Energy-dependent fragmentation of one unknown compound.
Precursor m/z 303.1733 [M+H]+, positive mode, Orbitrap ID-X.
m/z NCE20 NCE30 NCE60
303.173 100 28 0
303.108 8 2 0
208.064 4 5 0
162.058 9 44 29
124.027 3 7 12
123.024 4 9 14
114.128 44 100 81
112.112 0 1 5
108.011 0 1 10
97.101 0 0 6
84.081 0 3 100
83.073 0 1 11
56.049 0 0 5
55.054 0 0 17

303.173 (C14H27N2O3S+) is most intense at low collision energy but is overtaken by 84.081 (C5H10N+) at high collision energy.
Formula	C14H26N2O3S
Smiles	CC1CC(C)CN(C(=O)C2CCCN(S(C)(=O)=O)C2)C1
